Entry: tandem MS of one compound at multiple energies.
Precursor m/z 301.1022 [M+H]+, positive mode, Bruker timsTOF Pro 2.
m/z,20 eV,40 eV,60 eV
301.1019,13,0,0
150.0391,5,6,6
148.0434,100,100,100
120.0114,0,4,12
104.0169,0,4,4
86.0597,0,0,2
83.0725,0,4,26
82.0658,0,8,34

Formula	C13H17FN2O3S
Smiles	c1(C)ccc(NC(=O)CN2CCS(=O)(=O)CC2)cc1F
